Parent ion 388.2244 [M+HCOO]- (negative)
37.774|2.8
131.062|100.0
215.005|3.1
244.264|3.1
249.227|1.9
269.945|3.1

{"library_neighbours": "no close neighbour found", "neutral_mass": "343.2260", "candidate_formulas": "C11H31FN7O2P (+0.3 ppm), C20H29N3O2 (+0.6 ppm), C15H30ClN7 (+3.1 ppm), C19H34ClNO2 (-4.7 ppm), C16H25N9 (+8.5 ppm); 20 CHNOPSFCl formulas within 10 ppm", "formula": "C20H29N3O2", "precursor_ion": "C21H30N3O4-", "smiles": "COC1CCCC(CC(=O)NC(C)(C)c2nc3ccccc3n2C)C1", "instrument": "Bruker timsTOF Pro 2", "collision_energy": "20/40/60 eV combined", "ccs": "198.7"}
